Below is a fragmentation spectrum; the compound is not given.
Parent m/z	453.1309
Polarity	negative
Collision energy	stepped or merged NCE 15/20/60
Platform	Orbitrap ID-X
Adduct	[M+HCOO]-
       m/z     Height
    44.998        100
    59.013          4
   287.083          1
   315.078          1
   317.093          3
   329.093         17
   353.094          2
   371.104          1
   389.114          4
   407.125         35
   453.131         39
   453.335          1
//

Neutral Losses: CH2O2 (formic acid from the adduct) to 407.125
Formula: C21H25ClO6
Smiles: CCOc1ccc(Cc2cc(C3OC(CO)C(O)C(O)C3O)ccc2Cl)cc1
Name: Dapagliflozin
